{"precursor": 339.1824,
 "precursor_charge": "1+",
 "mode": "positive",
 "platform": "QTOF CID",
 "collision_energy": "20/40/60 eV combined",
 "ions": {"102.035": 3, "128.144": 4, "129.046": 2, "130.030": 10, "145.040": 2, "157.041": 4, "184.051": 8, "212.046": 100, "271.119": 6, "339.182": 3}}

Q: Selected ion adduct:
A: [M+H]+
Q: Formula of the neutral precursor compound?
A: C19H22N4O2
Q: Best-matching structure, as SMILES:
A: CC1CC1CN(C(=O)c1c[nH]n2c1nc(=O)c1ccccc12)C(C)C
